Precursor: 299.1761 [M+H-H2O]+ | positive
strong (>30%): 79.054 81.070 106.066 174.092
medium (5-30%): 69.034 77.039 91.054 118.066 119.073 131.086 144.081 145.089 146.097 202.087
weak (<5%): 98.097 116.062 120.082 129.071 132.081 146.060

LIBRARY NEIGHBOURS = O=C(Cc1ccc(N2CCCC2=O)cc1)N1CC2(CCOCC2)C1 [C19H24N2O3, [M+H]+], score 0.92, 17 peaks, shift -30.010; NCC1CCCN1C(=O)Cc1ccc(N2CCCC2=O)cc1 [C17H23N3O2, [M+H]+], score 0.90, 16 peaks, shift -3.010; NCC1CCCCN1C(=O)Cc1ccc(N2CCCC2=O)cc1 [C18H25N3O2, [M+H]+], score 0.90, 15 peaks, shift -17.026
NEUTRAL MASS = 316.1787
FORMULA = C18H24N2O3
SMILES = O=C(Cc1ccc(N2CCCC2=O)cc1)NC1CCC(O)CC1
INSTRUMENT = Bruker timsTOF Pro 2
COLLISION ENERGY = 60 eV
CCS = 178.0
